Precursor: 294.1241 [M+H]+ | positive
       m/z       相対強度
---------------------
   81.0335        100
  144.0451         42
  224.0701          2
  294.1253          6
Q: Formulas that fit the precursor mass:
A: C17H15N3O2 (+1.4 ppm), C12H18F3N3S (-1.8 ppm), C13H21ClFNO3 (-8.8 ppm); 27 CHNOPSFCl formulas within 10 ppm
Q: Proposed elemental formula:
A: C17H15N3O2
Q: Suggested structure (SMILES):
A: N#CCCN(Cc1ccco1)C(=O)c1ccc2cc[nH]c2c1
Q: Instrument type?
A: Bruker timsTOF Pro 2
Q: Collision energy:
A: 20 eV
Q: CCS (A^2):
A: 168.2
